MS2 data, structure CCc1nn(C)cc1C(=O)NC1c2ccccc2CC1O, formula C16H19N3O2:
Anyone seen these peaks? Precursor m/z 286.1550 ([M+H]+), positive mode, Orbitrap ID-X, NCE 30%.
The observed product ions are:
#m/z | abundance | label
137.0710 | 1000 | C7H9N2O+
154.0975 | 207 | C7H12N3O+
133.0648 | 153 | C9H9O+
286.1553 | 105 | C16H20N3O2+
111.0917 | 76 | C6H11N2+
123.0553 | 35 | C6H7N2O+
82.0287 | 25 | C4H4NO+
